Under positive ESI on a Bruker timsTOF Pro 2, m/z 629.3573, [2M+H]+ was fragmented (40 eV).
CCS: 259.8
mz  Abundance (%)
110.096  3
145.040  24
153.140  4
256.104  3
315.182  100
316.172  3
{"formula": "C17H22N4O2", "smiles": "C1CN(C(=O)c2cccc3[nH]ncc23)CCC1C(=O)NCCC"}
